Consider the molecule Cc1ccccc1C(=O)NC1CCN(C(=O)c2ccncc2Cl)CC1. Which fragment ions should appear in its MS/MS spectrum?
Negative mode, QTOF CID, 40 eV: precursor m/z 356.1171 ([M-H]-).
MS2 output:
91.0556 (287, C7H7-), 111.9953 (112, C5H3ClN-), 132.0315 (20), 133.0661 (82, C9H9O-), 134.0606 (999, C8H8NO-), 160.0785 (73, C10H10NO-), 208.0273 (382, C9H7ClN3O-), 215.1166 (41), 356.1135 (74)
Ion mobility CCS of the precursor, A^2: 189.4
